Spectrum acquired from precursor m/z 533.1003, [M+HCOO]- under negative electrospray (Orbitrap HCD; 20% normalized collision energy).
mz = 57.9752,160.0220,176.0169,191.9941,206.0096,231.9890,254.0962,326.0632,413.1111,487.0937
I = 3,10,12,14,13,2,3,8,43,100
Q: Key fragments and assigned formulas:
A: 487.0937 C22H23N4O3S3-, 326.0632 C13H16N3O3S2-, 254.0962 C11H16N3O2S-
Q: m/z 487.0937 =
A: C22H23N4O3S3-
Q: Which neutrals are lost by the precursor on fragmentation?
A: CH2O2 (formic acid from the adduct) to 487.0937
Q: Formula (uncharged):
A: C22H24N4O3S3
Q: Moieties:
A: amide; aniline nitrogen; sulfonamide; thioether; benzene ring; piperazine; thiazole
Q: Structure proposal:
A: CS(=O)(=O)N1CCN(c2ccccc2NC(=O)CSc2nc(-c3ccccc3)cs2)CC1
